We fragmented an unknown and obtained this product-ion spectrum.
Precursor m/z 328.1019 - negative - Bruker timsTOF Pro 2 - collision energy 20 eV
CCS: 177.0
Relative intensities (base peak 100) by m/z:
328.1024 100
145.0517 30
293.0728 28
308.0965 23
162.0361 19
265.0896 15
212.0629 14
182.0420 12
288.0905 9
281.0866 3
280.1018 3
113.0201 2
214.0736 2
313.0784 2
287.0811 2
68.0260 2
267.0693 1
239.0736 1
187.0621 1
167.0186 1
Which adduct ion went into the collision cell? [M-H]-. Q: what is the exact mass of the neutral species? 329.1088. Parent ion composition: C16H12F2N5O-. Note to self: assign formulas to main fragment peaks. 308.0965 C16H11FN5O-; 293.0728 C15H8FN5O-; 288.0905 C16H10N5O-; 281.0866 C15H10FN4O-; 182.0420 C9H6F2NO-; 162.0361 C9H5FNO-; 145.0517 C7H5N4-. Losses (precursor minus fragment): FH (hydrogen fluoride) to 308.0965. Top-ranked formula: C16H13F2N5O. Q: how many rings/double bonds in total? 12. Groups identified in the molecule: amide; benzene ring; pyridine; aryl fluoride. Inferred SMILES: CC(NC(=O)c1ccnc(-n2cncn2)c1)c1cc(F)ccc1F.
